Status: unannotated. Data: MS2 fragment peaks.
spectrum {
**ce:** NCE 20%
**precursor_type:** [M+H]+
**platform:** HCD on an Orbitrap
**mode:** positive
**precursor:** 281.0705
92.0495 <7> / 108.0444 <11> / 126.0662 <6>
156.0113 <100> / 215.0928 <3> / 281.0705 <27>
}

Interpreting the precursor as [M+H]+ gives M = 281.0705 - 1.0073, i.e. 280.0632 Da.
formula_candidates=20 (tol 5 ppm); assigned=C11H12N4O3S; error=+0.8 ppm; rdbe=8
Assigned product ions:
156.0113 C6H6NO2S+, loss of C5H7N3O
126.0662 C5H8N3O+, loss of C6H5NO2S
92.0495 C6H6N+, loss of C5H7N3O3S
Answer: Sulfalene; C11H12N4O3S; COc1nccnc1NS(=O)(=O)c1ccc(N)cc1
